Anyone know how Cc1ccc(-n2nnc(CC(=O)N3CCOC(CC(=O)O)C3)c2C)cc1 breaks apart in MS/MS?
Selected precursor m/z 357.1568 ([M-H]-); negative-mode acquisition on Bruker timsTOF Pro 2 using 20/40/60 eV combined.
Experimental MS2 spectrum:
moz = [106.0659,130.0648,144.0661,146.0948,156.0788,156.0838,158.0985,186.0903,198.1296,202.0810,202.0885,230.0926,357.1560]
intensity = [11,2,45,3,4,3,5,5,4,3,13,3,100]
Collision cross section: 195.3
